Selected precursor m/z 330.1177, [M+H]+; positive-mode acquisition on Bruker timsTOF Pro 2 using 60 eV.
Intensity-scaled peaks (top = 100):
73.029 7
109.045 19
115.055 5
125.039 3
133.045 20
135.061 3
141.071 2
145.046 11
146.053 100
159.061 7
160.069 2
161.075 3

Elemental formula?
C15H20FNO4S
Canonical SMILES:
CS(=O)(=O)CCC(=O)NCC1CCOC1c1ccc(F)cc1
